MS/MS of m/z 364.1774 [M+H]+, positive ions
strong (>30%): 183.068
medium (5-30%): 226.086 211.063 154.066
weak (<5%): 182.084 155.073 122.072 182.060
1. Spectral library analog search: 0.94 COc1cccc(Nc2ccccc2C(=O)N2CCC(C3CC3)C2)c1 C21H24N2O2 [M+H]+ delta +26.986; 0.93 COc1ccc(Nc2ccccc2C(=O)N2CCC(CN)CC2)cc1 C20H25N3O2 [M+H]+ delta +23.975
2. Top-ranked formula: C20H21N5O2
3. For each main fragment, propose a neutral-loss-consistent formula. 226.086 C14H12NO2+; 211.063 C11H7N4O+; 183.068 C10H7N4+; 182.084 C12H10N2+; 154.066 C11H8N+
4. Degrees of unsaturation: 13
5. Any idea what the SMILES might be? n12ncnc1CCC(NC(=O)c1ccccc1Nc1cccc(OC)c1)C2
6. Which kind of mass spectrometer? Bruker timsTOF Pro 2
7. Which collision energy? 60 eV
8. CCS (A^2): 178.3
